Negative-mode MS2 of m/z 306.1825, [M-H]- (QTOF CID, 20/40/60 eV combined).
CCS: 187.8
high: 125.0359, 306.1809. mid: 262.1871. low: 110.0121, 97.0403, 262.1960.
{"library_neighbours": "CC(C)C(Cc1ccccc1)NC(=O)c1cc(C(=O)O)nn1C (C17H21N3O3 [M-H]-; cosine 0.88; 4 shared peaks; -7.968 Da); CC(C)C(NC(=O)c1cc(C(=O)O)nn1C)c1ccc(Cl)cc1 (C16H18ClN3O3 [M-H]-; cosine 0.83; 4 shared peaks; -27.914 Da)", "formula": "C16H25N3O3", "precursor_ion": "C16H24N3O3-", "fragments": "125.0359 C5H5N2O2-, 110.0121 C4H2N2O2-, 97.0403 C4H5N2O-", "rdbe": "6", "smiles": "CC(C)CCC1CCCC1NC(=O)c1cc(C(=O)O)nn1C"}
